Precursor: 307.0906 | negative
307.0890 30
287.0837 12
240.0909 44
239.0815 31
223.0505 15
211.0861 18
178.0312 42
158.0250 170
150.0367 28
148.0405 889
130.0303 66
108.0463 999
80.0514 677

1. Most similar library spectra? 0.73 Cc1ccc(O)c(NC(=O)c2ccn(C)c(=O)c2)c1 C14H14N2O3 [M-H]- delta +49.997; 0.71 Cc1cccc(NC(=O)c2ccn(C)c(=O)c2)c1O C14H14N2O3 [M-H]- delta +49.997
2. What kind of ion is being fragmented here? [M-H]-
3. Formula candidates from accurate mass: C15H14F2N2O3 (+2.0 ppm), C16H21O2PS (-6.9 ppm), C13H13F5N2O (+10.0 ppm); 56 CHNOPSFCl formulas within 10 ppm
4. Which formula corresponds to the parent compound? C15H14F2N2O3
5. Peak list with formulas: 158.0250 C9H4NO2-, 148.0405 C8H6NO2-, 130.0303 C8H4NO-
6. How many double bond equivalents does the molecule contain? 9
7. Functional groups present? amide; benzene ring; pyridine
8. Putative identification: N-[3-(difluoromethoxy)-4-methylphenyl]-1-methyl-2-oxo-1,2-dihydropyridine-4-carboxamide
9. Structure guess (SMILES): Cc1ccc(NC(=O)c2ccn(C)c(=O)c2)cc1OC(F)F
10. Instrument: Bruker timsTOF Pro 2
11. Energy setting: 40 eV
12. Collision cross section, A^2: 172.7
